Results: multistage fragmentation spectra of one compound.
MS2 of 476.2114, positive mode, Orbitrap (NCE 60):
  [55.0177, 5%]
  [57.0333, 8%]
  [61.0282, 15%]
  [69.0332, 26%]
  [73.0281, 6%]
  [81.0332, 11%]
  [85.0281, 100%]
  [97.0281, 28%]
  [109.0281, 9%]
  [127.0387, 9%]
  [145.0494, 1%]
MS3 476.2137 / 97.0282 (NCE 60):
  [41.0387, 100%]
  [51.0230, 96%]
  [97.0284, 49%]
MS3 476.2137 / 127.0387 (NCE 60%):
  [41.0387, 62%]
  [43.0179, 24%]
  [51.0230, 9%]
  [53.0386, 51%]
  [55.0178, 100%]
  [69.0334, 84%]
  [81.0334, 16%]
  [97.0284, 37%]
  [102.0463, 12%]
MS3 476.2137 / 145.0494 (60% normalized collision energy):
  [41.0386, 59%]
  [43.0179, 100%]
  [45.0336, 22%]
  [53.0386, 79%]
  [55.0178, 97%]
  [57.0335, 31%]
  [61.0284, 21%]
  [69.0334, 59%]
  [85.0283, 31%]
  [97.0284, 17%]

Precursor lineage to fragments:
C21H34NO11+, minus C16H29NO9 gives C5H5O2+
C21H34NO11+, minus C15H27NO8 gives C6H7O3+
C21H34NO11+, minus C15H25NO7 gives C6H9O4+
ADDUCT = [M+NH4]+
FORMULA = C21H30O11
CLASS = Carbohydrates and carbohydrate conjugates
SMILES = C=CCc1ccc(OC2OC(COC3OC(CO)C(O)C(O)C3O)C(O)C(O)C2O)cc1
